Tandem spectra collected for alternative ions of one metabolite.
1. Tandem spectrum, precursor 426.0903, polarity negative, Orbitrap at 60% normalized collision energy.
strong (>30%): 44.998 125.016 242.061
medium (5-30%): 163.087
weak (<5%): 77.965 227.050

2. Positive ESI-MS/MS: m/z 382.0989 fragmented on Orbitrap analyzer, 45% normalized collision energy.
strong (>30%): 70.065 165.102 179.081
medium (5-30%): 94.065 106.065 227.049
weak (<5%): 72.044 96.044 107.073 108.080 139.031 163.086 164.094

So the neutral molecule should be 381.0921 from 426.0903 as [M+HCOO]-, 381.0916 from 382.0989 as [M+H]+.
Formula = C17H20ClN3O3S
Fragments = from the [M+HCOO]- precursor, 242.061 C9H12N3O3S-, 163.087 C9H11N2O-, 125.016 C7H6Cl-, 77.965 NO2S-
Smiles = CN1CCCn2cc(S(=O)(=O)NCCc3ccc(Cl)cc3)cc2C1=O
Name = N-[2-(4-CHLOROPHENYL)ETHYL]-2-METHYL-1-OXO-1H,2H,3H,4H,5H-PYRROLO[1,2-A][1,4]DIAZEPINE-8-SULFONAMIDE
